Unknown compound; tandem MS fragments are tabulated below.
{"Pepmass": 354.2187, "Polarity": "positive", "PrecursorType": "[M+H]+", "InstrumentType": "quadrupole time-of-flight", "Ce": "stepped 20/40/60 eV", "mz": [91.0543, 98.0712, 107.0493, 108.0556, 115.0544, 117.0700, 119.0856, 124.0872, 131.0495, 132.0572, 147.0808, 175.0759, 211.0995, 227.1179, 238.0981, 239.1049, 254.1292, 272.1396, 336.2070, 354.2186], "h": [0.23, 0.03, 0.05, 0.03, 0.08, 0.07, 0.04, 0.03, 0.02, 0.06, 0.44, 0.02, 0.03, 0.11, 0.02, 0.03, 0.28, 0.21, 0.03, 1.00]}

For [M+H]+ the neutral molecule weighs 354.2187 - 1.0073 = 353.2114.
There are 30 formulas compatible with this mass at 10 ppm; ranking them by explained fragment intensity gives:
C21H27N3O2 +3.1 ppm, 100%
C16H28ClN7 +5.5 ppm, 95%
C14H24FN9O +7.5 ppm, 91%
Unlike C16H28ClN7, C21H27N3O2 can explain m/z 336.2070, namely as C21H26N3O+.
Consensus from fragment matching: C21H27N3O2 (+3.1 ppm error, RDBE 10).
Product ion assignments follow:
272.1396 C15H18N3O2+, loss of C6H10
254.1292 C15H16N3O+, loss of C6H12O
227.1179 C14H15N2O+, loss of C7H13NO
147.0808 C10H11O+, loss of C11H17N3O
132.0572 C7H6N3+, loss of C14H22O2
117.0700 C9H9+, loss of C12H19N3O2
115.0544 C9H7+, loss of C12H21N3O2
107.0493 C7H7O+, loss of C14H21N3O
91.0543 C7H7+, loss of C14H21N3O2
Best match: COc1cccc(C2(C(=O)Nc3cc(C)n(C4CCCCC4)n3)CC2)c1 [C21H27N3O2]
